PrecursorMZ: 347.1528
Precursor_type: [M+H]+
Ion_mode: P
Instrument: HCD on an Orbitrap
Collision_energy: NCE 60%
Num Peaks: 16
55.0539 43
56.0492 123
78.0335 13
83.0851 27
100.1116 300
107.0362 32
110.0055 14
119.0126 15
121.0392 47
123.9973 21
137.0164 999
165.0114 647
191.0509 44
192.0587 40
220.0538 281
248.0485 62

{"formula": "C17H22N4O2S", "smiles": "CCc1nc2sc(C(c3ccco3)N3CCCC(C)C3)c(O)n2n1"}
